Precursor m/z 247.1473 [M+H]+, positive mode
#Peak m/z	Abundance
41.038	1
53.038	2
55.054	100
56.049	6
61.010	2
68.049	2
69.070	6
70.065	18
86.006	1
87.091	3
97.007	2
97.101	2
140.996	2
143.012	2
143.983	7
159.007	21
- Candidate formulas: C11H22N2O2S (-0.7 ppm), C9H16F2N6 (-1.7 ppm), C11H19F5 (-2.7 ppm), C19H18 (-3.4 ppm)
- Suggest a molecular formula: C11H22N2O2S
- Substructure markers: 70.065 = pyrrolinium (proline/pyrrolidine immonium)
- rdbe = 2
- What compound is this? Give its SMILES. NC1CCN(S(=O)(=O)CC2CCCCC2)C1
- Which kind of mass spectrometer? Orbitrap ID-X
- CE: NCE 60
